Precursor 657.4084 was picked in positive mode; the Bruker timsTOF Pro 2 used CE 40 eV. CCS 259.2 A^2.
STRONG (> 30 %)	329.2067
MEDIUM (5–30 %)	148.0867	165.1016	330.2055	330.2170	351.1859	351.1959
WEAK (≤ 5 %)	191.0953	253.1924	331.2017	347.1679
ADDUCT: [2M+H]+
FORMULA: C17H24N6O
RDBE: 9
SMILES: Cc1c(C(=O)N2CCCC2c2ccc(N)nn2)cnn1CC(C)C
NAME: 6-{1-[5-methyl-1-(2-methylpropyl)-1H-pyrazole-4-carbonyl]pyrrolidin-2-yl}pyridazin-3-amine
